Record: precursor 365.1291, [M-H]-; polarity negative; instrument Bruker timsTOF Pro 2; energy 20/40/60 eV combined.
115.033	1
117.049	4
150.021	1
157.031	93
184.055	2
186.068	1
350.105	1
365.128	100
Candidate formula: C16H22N4O4S. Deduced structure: CCCn1c(O)nnc1SC(C)C(=O)Nc1ccc(OC)c(OC)c1.
